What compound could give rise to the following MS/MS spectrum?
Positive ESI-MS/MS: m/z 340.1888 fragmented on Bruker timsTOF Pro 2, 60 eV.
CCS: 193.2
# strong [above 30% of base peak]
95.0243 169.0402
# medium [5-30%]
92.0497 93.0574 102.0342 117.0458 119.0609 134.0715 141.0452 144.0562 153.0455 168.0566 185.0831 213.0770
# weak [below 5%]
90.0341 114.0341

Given [M+H]+, one obtains M = 340.1888 - 1.0073 = 339.1815 Da.
Entry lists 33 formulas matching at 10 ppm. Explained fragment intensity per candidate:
C14H22FN7O2 -1.1 ppm, 53%
C17H21N7O +2.3 ppm, 96%
C15H26N5O2P -2.6 ppm, 56%
C14H25N7OS -7.7 ppm, 53%
Of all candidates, C17H21N7O explains the product ions best (+2.3 ppm, RDBE 11).
Main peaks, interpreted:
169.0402 C10H5N2O+, loss of C7H17N5
168.0566 C10H6N3+, loss of C7H16N4O
144.0562 C8H6N3+, loss of C9H16N4O
134.0715 C7H8N3+, loss of C10H14N4O
119.0609 C7H7N2+, loss of C10H15N5O
95.0243 C4H3N2O+, loss of C13H19N5
93.0574 C6H7N+, loss of C11H15N6O
Candidate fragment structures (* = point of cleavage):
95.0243 *C(=O)c1cnn(*)c1
93.0574 *Nc1cccc(*)c1
Identified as CCn1nnnc1-c1cccc(NC(=O)c2cnn(C(C)(C)C)c2)c1 (molecular formula C17H21N7O).
